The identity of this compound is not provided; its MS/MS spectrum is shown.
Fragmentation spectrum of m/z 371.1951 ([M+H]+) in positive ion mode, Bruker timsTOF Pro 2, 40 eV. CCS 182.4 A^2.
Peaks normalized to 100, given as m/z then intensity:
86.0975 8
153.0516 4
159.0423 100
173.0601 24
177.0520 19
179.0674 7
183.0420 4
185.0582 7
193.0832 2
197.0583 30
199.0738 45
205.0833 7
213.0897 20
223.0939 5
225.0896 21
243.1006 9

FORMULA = C19H25F3N2O2
SMILES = CC(NC(=O)NCC1(c2cccc(C(F)(F)F)c2)CCOCC1)C1CC1
